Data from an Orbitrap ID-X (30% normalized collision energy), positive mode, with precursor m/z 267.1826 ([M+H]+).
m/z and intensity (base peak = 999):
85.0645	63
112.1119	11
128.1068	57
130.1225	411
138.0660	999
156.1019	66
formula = C13H22N4O2
precursor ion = C13H23N4O2+
smiles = CCN(CC1CCCO1)C(=O)Nc1cc(C)nn1C
